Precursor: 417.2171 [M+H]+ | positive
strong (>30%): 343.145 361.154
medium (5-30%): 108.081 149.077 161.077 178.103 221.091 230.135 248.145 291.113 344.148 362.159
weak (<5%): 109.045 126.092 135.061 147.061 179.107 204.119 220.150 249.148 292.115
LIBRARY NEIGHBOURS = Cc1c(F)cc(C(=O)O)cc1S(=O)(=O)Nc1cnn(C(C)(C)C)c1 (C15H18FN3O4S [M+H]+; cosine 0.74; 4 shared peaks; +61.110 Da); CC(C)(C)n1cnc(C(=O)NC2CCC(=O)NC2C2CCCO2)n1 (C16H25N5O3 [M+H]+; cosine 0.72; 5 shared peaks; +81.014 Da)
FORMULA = C21H28F4N2O2
NEUTRAL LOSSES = C4H8 (butene) to 361.154
DIAGNOSTIC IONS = 109.045 = fluorobenzyl
RDBE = 7
GROUPS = amide, tertiary amine, benzene ring, piperidine, trifluoromethyl, aryl fluoride
SMILES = FC(F)(F)C(=O)NC1CN(C2CC(OC(C)(C)C)C2)CCC1c1ccc(F)cc1
INSTRUMENT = Bruker timsTOF Pro 2
COLLISION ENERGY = 40 eV
CCS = 194.4
